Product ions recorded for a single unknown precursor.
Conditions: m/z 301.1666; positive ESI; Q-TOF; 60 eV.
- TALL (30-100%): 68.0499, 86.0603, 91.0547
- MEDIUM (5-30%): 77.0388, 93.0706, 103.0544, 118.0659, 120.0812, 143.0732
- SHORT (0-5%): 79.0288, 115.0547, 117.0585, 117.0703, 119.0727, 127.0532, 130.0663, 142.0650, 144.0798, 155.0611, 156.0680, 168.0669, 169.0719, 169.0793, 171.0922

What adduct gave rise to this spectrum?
[M+H]+
Determine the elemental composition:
C16H20N4O2
Putative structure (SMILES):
O=C(NCc1ccc(Cn2cccn2)cc1)C1CC(O)CN1
